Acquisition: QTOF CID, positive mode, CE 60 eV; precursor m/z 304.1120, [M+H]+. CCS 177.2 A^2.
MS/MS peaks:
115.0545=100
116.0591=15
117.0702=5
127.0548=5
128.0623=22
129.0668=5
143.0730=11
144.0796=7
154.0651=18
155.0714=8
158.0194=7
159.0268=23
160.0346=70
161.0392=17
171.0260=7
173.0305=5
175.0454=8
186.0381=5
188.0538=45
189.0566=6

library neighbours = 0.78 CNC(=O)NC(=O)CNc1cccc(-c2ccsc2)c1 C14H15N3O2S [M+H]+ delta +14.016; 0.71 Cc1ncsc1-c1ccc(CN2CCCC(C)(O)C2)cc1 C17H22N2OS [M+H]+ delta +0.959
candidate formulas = C8H17N9S2 (-0.4 ppm), C15H17N3O2S (+1.9 ppm), C17H15F2NO2 (-7.8 ppm); 45 CHNOPSFCl formulas within 10 ppm
formula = C15H17N3O2S
fragments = 188.0538 C11H10NS+; 160.0346 C10H8S+; 159.0268 C10H7S+
groups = amide; imide; aniline nitrogen; urea; benzene ring; thiophene
smiles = CCNC(=O)NC(=O)CNc1cccc(-c2ccsc2)c1
